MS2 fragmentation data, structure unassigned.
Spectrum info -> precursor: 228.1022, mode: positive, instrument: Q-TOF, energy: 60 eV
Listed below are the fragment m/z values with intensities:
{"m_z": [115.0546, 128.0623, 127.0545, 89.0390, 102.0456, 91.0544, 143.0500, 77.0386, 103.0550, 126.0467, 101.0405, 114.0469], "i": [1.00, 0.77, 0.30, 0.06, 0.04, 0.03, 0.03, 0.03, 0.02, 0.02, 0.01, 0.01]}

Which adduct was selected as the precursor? [M+H-CH3OH]+. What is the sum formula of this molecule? C15H17NO3. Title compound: 1'-(2-methoxyethyl)-2,3-dihydrospiro[indene-1,3'-pyrrolidine]-2',5'-dione. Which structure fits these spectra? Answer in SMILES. COCCN1C(=O)CC2(CCc3ccccc32)C1=O.
